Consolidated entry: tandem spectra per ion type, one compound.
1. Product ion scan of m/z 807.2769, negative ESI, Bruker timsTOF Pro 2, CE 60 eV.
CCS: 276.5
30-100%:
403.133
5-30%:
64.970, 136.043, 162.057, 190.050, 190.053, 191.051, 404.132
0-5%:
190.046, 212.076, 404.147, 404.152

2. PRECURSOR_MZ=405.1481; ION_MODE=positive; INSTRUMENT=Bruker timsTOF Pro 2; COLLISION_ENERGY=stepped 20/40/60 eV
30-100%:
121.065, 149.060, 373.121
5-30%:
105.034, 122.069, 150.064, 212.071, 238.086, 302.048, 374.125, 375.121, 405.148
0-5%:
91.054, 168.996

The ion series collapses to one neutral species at 404.1421 from 807.2769 as [2M-H]-; 404.1408 from 405.1481 as [M+H]+.
Question: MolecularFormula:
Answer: C20H24N2O5S
Question: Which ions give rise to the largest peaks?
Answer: from the [M+H]+ precursor, 373.121 C19H21N2O4S+, 302.048 C15H12NO4S+, 149.060 C9H9O2+, 121.065 C8H9O+, 105.034 C7H5O+
Question: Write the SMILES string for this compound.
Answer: CCN(CC)S(=O)(=O)c1cccc(C(=O)NCc2ccc(C(=O)OC)cc2)c1
Question: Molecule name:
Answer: methyl 4-({[3-(diethylsulfamoyl)phenyl]formamido}methyl)benzoate
